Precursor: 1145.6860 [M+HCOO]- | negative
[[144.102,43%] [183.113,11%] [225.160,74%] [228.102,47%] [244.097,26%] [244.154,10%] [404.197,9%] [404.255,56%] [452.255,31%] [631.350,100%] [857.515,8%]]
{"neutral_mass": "1100.6886", "formula": "C60H92N8O11", "groups": "lactone; lactam; alcohol; benzene ring; pyrrolidine", "name": "Aureobasidin A", "smiles": "CCC(C)C1NC(=O)C2CCCN2C(=O)C(Cc2ccccc2)N(C)C(=O)C(Cc2ccccc2)NC(=O)C(C(C)C)N(C)C(=O)C(C(C)CC)OC(=O)C(C(C)(C)O)N(C)C(=O)C(CC(C)C)NC(=O)C(C(C)C)N(C)C1=O", "instrument": "Orbitrap ID-X", "collision_energy": "NCE 20"}
